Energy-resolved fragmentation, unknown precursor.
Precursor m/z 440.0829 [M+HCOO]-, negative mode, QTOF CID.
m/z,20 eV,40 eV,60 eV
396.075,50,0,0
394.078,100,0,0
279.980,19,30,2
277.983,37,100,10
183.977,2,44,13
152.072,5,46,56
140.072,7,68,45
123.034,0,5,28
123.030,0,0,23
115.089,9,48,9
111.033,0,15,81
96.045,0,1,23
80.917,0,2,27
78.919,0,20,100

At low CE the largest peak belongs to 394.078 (C17H21BrN3O3-); by high CE, 78.919 (Br-) is largest.
formula: C17H22BrN3O3
smiles: CCN(CC(=O)NC)C(=O)C1CC(=O)N(c2ccc(Br)c(C)c2)C1
